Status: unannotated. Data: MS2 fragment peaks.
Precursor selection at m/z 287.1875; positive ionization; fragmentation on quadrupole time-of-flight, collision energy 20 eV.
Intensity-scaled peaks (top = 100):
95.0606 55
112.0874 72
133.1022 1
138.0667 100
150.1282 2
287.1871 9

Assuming [M+H]+, what neutral mass results? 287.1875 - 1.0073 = 286.1802 Da.
Formula: C16H22N4O, +3.0 ppm, RDBE 8 (one of 11 candidates at 10 ppm).
Diagnostic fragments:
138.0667 C6H8N3O+, loss of C10H15N
112.0874 C5H10N3+, loss of C11H13NO
95.0606 C5H7N2+, loss of C11H16N2O
Assign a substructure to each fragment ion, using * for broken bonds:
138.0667 *C(=O)NCc1nccn1C
112.0874 *NCc1nccn1C
95.0606 *Cc1nccn1C
Our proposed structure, Cc1cc(C)cc(CCNC(=O)NCc2nccn2C)c1, matches the formula C16H22N4O.
